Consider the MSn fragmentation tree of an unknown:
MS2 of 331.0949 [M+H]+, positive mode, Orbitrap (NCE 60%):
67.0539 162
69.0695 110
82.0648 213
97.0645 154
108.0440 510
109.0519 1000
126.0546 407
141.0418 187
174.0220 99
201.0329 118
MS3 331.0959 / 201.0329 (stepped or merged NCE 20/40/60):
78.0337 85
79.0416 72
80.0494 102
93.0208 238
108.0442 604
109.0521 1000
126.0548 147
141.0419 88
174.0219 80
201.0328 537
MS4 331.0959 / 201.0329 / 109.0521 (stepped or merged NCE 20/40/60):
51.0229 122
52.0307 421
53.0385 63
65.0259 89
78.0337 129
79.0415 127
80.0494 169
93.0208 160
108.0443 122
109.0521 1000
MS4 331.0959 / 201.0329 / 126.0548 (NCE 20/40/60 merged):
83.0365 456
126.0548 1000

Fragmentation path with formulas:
C13H19N2O6S+, minus C6H10O3 gives C7H9N2O3S+, minus CH2NO2S gives C6H7NO+
C13H19N2O6S+, minus C6H10O3 gives C7H9N2O3S+, minus CHNOS gives C6H8NO2+
Predicted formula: C13H18N2O6S. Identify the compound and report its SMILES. COc1cncc(S(=O)(=O)NCC2(C(=O)O)CCOCC2)c1.
